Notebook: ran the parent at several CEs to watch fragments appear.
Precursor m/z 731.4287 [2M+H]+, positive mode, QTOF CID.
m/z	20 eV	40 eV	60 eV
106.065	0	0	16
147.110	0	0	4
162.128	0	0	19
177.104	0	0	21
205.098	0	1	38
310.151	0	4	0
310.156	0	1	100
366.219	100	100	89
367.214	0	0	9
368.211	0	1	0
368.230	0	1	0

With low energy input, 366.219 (C22H28N3O2+) is the prominent product ion; with high energy input, 310.156 (C18H20N3O2+) is.
Q: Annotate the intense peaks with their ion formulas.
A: 366.219 C22H28N3O2+, 310.156 C18H20N3O2+, 205.098 C11H13N2O2+, 177.104 C10H13N2O+, 162.128 C11H16N+, 106.065 C7H8N+
Q: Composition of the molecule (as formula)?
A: C22H27N3O2
Q: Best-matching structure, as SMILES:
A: CCC(C)c1ccccc1N1CC(C(=O)NCc2ccc(C)nc2)CC1=O
